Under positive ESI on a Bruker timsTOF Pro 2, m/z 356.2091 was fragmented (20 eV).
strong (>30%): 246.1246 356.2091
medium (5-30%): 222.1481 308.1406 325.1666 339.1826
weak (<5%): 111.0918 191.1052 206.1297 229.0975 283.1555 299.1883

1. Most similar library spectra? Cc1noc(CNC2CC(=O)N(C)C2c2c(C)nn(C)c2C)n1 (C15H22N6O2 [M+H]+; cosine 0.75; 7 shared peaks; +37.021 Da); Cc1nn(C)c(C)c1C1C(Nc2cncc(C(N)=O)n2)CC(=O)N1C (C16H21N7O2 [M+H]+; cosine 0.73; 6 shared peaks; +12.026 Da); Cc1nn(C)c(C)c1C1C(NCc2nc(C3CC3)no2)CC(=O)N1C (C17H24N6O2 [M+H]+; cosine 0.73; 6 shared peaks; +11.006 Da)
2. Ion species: [M+H]+
3. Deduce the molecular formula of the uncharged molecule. C19H25N5O2
4. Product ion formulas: 339.1826 C19H23N4O2+; 325.1666 C18H21N4O2+; 308.1406 C18H18N3O2+; 246.1246 C13H16N3O2+
5. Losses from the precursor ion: H3N (ammonia) to 339.1826, CH5N (methylamine) to 325.1666
6. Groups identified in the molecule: amide; lactam; secondary amine; benzene ring; pyrazole
7. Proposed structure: Cc1nn(C)c(C)c1C1C(NCc2cccc(C(N)=O)c2)CC(=O)N1C
